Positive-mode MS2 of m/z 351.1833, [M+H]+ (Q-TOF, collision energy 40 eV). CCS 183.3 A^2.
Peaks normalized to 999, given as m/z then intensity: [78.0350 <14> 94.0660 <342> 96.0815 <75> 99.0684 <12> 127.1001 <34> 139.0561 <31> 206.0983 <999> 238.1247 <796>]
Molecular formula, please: C17H23FN4O3. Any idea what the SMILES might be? C1C(OC)CN(CCOc2ccc(F)cc2)C1c1n[nH]c(=O)n1CC.
